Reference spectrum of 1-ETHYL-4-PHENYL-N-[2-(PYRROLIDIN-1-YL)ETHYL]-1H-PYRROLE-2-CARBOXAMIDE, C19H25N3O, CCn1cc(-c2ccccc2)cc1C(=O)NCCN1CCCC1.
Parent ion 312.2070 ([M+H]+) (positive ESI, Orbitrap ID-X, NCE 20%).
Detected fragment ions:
strong (>30%): 241.1337 312.2074
medium (5-30%): 141.1020 198.0915
weak (<5%): 98.0961 216.1496
